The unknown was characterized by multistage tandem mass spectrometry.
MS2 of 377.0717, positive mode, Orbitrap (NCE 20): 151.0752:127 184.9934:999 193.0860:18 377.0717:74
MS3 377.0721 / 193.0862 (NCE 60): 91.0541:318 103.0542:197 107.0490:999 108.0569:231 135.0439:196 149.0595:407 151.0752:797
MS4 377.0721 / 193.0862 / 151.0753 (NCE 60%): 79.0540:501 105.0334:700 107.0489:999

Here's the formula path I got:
C18H18ClN2O3S+, minus C7H5ClN2S gives C11H13O3+, minus C2H2O gives C9H11O2+
adduct	[M+H]+
formula	C18H17ClN2O3S
class	Benzene and substituted derivatives / Methoxybenzenes
smiles	COc1ccc(CCC(=O)Nc2nc3ccc(Cl)cc3s2)cc1OC
